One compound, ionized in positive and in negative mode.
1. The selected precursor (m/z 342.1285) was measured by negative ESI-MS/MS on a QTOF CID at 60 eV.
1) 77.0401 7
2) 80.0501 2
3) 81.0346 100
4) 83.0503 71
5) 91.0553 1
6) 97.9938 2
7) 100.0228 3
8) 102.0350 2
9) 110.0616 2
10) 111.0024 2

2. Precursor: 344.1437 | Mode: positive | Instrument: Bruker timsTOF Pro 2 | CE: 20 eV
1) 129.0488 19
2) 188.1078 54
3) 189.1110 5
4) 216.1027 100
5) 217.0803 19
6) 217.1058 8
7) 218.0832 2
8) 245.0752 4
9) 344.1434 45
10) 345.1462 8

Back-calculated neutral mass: 343.1358 from 342.1285 as [M-H]-; 343.1364 from 344.1437 as [M+H]+.
formula	C18H21N3O2S
fragments	from the [M+H]+ precursor, 245.0752 C13H13N2OS+; 217.0803 C12H13N2S+; 216.1027 C13H14NO2+; 188.1078 C12H14NO+; 129.0488 C5H9N2S+
smiles	s1cnc(CC)c1NC(=O)C(c1ccccc1)N1CCCCC1=O
